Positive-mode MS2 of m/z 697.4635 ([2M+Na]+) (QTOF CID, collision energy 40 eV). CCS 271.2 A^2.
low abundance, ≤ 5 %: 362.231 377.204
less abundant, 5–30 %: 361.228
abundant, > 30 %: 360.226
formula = C18H31N3O3
fragments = 360.226 C18H31N3NaO3+
